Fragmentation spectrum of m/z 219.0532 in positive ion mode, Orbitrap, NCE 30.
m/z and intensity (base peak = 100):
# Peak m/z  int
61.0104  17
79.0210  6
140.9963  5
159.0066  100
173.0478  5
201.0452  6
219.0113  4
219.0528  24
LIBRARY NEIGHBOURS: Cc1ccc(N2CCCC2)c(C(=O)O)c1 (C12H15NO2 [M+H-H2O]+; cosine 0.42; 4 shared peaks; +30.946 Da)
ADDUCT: [M]+
CANDIDATE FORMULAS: C6H12F3NO2S (-1.5 ppm), C11H9NO4 (+2.7 ppm), C9H11F2NOS (+3.7 ppm); 5 CHNOPSFCl formulas within 5 ppm
FORMULA: C11H9NO4
RDBE: 8
